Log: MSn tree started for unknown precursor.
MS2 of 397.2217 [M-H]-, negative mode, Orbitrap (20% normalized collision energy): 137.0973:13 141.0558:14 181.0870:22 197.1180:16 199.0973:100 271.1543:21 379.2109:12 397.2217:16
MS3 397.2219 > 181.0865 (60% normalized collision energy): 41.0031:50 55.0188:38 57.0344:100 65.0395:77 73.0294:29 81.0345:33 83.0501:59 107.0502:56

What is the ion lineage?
C21H33O7- -(C11H20O4)-> C10H13O3-
- What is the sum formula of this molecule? C21H34O7
- Identify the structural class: Dicarboxylic acids and derivatives
- Top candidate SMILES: CCC(CC1CCC(C(C)C(=O)O)O1)OC(=O)C(C)C1CCC(CC(C)=O)O1
